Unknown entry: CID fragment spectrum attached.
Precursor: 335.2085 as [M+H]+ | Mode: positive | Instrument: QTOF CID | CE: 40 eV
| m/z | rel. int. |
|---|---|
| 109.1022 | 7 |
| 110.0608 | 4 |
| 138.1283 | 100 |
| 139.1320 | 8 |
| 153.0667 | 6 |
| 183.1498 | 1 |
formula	C17H26N4O3
smiles	CCn1cc(CNC(=O)C2NCCC3CCCCC32)c(=O)[nH]c1=O
